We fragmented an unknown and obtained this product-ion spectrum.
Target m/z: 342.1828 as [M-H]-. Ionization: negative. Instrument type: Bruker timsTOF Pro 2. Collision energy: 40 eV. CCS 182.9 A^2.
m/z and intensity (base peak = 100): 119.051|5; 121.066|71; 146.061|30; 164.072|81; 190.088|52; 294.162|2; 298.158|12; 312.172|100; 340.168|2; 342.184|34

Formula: C19H25N3O3
Smiles: Cc1cc(C)c(O)c(C(=O)NC2CCc3c(nc(C)n3CCO)C2)c1
